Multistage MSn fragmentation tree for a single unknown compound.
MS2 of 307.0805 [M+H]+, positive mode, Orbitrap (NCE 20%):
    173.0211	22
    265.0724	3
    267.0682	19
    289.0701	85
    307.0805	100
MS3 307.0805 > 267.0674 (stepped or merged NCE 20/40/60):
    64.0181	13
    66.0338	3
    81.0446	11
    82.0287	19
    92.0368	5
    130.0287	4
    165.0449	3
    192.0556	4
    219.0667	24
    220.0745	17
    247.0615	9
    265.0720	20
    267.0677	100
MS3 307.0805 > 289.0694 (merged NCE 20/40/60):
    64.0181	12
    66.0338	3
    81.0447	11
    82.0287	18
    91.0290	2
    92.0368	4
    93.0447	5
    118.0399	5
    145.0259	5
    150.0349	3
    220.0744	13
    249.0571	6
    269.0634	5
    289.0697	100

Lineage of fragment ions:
C14H10F3N4O+ -(F2H2)-> C14H8FN4O+
C14H10F3N4O+ -(H2O)-> C14H8F3N4+
Suggest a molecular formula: C14H9F3N4O
Identified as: N-{[1,2,4]TRIAZOLO[1,5-A]PYRIDIN-8-YL}-2-(TRIFLUOROMETHYL)BENZAMIDE
SMILES: O=C(Nc1cccn2ncnc12)c1ccccc1C(F)(F)F
